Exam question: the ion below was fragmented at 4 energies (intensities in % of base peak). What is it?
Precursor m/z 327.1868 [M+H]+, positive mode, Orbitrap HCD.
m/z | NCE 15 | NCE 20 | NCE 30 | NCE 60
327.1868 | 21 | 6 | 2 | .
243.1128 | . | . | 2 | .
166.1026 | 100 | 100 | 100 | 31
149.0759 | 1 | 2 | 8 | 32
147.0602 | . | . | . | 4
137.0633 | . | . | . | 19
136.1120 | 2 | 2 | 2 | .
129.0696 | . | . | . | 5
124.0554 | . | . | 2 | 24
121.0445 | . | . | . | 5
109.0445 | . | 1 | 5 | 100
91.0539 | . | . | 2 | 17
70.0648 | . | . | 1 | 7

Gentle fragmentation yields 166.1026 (C10H13FN+) as the main ion, while stronger fragmentation makes 109.0445 (C7H6F+) the main ion.
Which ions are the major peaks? 166.1026 C10H13FN+; 149.0759 C10H10F+; 137.0633 C8H8FN+; 109.0445 C7H6F+; 91.0539 C7H7+. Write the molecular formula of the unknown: C20H23FN2O. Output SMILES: O=C(NCCCc1ccccc1)NCC1(c2ccc(F)cc2)CC1.
